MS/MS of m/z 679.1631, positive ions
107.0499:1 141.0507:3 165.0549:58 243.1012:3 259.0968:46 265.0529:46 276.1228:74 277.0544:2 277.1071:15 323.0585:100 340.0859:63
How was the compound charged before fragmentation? [2M+H]+
Empirical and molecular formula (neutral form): C15H17NO6S
Precursor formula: C30H35N2O12S2+
Give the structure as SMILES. Cc1cc(S(=O)(=O)NCc2cccc(OCC(=O)O)c2)c(C)o1
Best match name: 2-{3-[(2,5-dimethylfuran-3-sulfonamido)methyl]phenoxy}acetic acid
Instrument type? Bruker timsTOF Pro 2
Collision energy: 20 eV
CCS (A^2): 235.7
